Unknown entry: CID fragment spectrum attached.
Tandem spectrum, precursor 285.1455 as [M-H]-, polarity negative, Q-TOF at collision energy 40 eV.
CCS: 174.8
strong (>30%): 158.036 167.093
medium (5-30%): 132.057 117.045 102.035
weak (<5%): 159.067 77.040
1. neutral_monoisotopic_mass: 286.1542
2. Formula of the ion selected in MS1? C14H17N6O-
3. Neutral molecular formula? C14H18N6O
4. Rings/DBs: 9
5. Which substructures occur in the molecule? primary amine, urea, benzene ring, pyrrolidine
6. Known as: (2S,3S)-3-amino-2-methyl-N-(2-phenyl-2H-1,2,3-triazol-4-yl)pyrrolidine-1-carboxamide
7. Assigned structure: CC1C(N)CCN1C(=O)Nc1cnn(-c2ccccc2)n1
